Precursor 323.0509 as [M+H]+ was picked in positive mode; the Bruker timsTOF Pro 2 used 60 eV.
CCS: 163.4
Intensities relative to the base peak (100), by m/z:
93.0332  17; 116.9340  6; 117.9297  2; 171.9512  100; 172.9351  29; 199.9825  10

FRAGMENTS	199.9825 C6H7BrN3+; 172.9351 C4H2BrN2O+
FORMULA	C13H15BrN4O
GROUPS	amide, pyridine, pyrazole, aryl bromide
SMILES	CCN(C(=O)c1c(Br)cnn1CC)c1ccncc1
